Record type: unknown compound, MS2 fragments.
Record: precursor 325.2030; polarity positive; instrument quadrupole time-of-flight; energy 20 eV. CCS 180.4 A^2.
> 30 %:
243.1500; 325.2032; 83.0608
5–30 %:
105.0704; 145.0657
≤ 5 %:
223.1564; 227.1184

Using [M+H]+, the arithmetic 325.2030 - 1.0073 gives 324.1957 Da for M.
Formula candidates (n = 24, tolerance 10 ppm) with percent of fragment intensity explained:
C11H26ClFN8 +1.3 ppm, 91%
C19H24N4O +2.2 ppm, 100%
C9H22F2N10O +3.4 ppm, 91%
C12H21FN10 +7.0 ppm, 92%
Fragment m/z 145.0657 (C10H9O+) is derivable from C19H24N4O only; C12H21FN10 lacks the atoms for it.
Formula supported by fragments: C19H24N4O, +2.2 ppm, RDBE 10.
So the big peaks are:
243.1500 C15H19N2O+, loss of C4H6N2
145.0657 C10H9O+, loss of C9H16N4
105.0704 C8H9+, loss of C11H16N4O
83.0608 C4H7N2+, loss of C15H18N2O
Suggested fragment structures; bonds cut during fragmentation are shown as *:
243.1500 *C1CN(C(=O)c2ccc3c(c2)CCC3)CCN1C
145.0657 *C(=O)c1ccc2c(c1)CCC2
83.0608 *c1nccn1C
What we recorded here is 4-(2,3-dihydro-1H-indene-5-carbonyl)-1-methyl-2-(1-methyl-1H-imidazol-2-yl)piperazine, with formula C19H24N4O and SMILES CN1CCN(C(=O)c2ccc3c(c2)CCC3)CC1c1nccn1C.
Stereochemistry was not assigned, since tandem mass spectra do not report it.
